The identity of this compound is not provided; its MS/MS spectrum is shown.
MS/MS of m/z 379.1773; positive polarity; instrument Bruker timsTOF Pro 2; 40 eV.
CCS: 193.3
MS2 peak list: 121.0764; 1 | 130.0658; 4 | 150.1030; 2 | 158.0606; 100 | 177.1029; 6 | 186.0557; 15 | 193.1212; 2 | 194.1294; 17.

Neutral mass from [M+H]+: 379.1773 - 1.0073 = 378.1700 Da.
My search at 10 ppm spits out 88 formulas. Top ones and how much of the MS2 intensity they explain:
C14H22N10OS +0.4 ppm, 100%
C18H23FN4O4 -0.8 ppm, 100%
C19H27N2O4P -2.2 ppm, 100%
C21H22N4O3 +2.2 ppm, 100%
C20H27ClN2O3 -2.6 ppm, 100%
Candidate C21H22N4O3 preferred (+2.2 ppm, RDBE 13); candidates such as C14H22N10OS achieve the same coverage only with more heteroatom kinds.
Going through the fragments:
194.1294 C10H16N3O+, loss of C11H7NO2
186.0557 C11H8NO2+, loss of C10H15N3O
177.1029 C10H13N2O+, loss of C11H10N2O2
158.0606 C10H8NO+, loss of C11H15N3O2
130.0658 C9H8N+, loss of C12H15N3O3
Annotation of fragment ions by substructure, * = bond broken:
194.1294 *NCc1ccnc(N2CCOCC2)c1
186.0557 *C(=O)Cc1cc2ccccc2[nH]c1=O
177.1029 *Cc1ccnc(N2CCOCC2)c1
158.0606 *Cc1cc2ccccc2[nH]c1=O
The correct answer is N-{[2-(morpholin-4-yl)pyridin-4-yl]methyl}-2-(2-oxo-1,2-dihydroquinolin-3-yl)acetamide, C21H22N4O3, SMILES c12ccccc1[nH]c(=O)c(CC(=O)NCc1ccnc(N3CCOCC3)c1)c2.
